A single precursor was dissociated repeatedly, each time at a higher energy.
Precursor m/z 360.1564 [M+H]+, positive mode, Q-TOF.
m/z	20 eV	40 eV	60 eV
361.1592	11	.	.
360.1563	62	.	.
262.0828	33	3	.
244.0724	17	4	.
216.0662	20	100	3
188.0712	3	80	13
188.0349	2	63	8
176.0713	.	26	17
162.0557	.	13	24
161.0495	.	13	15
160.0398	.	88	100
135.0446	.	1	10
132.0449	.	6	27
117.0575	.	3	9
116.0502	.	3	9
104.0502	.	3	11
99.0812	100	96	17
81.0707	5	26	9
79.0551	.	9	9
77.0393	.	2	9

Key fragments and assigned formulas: 262.0828 C12H12N3O4+; 244.0724 C12H10N3O3+; 135.0446 C8H7O2+; 99.0812 C6H11O+; 81.0707 C6H9+
Identify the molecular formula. C18H21N3O5
Connectivity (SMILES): Cc1c(C(=O)OCC2CCOCC2)nnn1-c1ccc2c(c1)OCCO2
